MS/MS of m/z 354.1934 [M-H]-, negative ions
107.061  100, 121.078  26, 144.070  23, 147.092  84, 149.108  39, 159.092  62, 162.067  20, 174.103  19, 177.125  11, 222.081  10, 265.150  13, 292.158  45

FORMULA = C19H25N5O2
FRAGMENTS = 292.158 C17H18N5-; 162.067 C8H8N3O-; 159.092 C10H11N2-; 149.108 C9H13N2-; 147.092 C9H11N2-; 144.070 C9H8N2-; 121.078 C7H9N2-; 107.061 C6H7N2-
SMILES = CC1Cc2c(C(=O)N3CCc4nc(C(C)C)ncc4C3)n[nH]c2C(C)O1
INSTRUMENT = Bruker timsTOF Pro 2
COLLISION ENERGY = 60 eV
CCS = 211.7
